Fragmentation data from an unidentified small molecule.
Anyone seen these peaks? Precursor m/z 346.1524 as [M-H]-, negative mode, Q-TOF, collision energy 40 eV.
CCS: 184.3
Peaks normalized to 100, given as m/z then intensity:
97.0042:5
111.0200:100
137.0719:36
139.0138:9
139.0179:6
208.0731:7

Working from [M-H]-: M = 346.1524 + 1.0073 = 347.1597 Da.
Candidate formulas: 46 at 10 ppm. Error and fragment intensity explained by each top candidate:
C16H21N5O4 +0.9 ppm, 100%
C13H22FN5O5 -2.4 ppm, 96%
C10H22N9O3P +3.9 ppm, 100%
Fragment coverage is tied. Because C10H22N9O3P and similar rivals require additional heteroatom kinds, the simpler C16H21N5O4 is chosen (+0.9 ppm; RDBE 9).
The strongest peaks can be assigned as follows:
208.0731 C9H10N3O3-, loss of C7H10N2O
139.0138 C5H3N2O3-, loss of C11H17N3O
137.0719 C7H9N2O-, loss of C9H11N3O3
111.0200 C4H3N2O2-, loss of C12H17N3O2
97.0042 C3HN2O2-, loss of C13H19N3O2
Structural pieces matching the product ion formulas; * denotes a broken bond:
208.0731 *C1CCN(C(=O)CN2CC(=O)NC2=O)C1
139.0138 *C(=O)CN1CC(=O)NC1=O
137.0719 *Oc1cccnc1N(C)C
111.0200 *CN1CC(=O)NC1=O
What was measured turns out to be CN(C)c1ncccc1OC1CCN(C(=O)CN2CC(=O)NC2=O)C1, i.e. C16H21N5O4.
